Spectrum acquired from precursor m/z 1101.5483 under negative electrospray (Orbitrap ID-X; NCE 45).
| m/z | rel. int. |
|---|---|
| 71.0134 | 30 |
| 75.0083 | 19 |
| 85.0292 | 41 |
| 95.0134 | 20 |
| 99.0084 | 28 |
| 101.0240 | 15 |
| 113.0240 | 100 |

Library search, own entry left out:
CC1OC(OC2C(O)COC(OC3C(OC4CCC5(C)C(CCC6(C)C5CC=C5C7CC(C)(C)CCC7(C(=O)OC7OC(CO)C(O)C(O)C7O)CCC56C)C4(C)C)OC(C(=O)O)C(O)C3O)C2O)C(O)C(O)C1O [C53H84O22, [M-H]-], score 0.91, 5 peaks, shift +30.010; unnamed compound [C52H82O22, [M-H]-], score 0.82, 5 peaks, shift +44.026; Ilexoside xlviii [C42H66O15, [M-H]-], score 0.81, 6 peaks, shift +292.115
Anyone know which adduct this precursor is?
[M-H]-
Give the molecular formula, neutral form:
C54H86O23
Peak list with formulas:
113.0240 C5H5O3-, 99.0084 C4H3O3-, 95.0134 C5H3O2-, 85.0292 C4H5O2-, 71.0134 C3H3O2-
Do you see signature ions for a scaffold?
113.0240 = hexuronic-acid or hexose ring fragment
Likely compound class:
Terpene glycosides
Resolved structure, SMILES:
CC1OC(OC2C(C(=O)O)OC(OC3CCC4(C)C(CCC5(C)C4CC=C4C6CC(C)(C)CCC6(C(=O)OC6OC(CO)C(O)C(O)C6O)CCC45C)C3(C)C)C(OC3OC(CO)C(O)C(O)C3O)C2O)C(O)C(O)C1O
In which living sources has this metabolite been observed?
Schefflera arboricola
